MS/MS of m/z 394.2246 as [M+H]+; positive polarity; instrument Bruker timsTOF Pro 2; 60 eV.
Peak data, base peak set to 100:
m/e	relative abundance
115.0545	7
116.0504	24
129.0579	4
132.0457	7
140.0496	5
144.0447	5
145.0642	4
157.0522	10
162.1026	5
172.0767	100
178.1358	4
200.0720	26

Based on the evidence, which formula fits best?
C22H27N5O2
Translate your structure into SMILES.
COc1ccc2cc(C(=O)NC3CCCN(c4cc(C)nn4C)C3)c(C)nc2c1
Annotated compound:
N-[1-(1,3-dimethyl-1H-pyrazol-5-yl)piperidin-3-yl]-7-methoxy-2-methylquinoline-3-carboxamide
